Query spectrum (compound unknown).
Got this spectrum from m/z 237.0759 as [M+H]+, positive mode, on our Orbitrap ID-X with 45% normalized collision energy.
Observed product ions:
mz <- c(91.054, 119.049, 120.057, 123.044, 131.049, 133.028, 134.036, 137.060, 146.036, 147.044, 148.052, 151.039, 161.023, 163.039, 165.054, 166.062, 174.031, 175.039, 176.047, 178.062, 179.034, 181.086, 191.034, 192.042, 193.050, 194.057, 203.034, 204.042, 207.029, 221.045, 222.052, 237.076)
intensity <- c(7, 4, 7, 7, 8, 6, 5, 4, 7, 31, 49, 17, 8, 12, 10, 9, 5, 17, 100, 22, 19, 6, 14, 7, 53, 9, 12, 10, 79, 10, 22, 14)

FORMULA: C12H12O5
CLASS: Phenylpropanoids and polyketides > Coumarins and derivatives
NAME: Dimethylfraxetin
SMILES: o1c(=O)ccc2cc(OC)c(OC)c(OC)c12
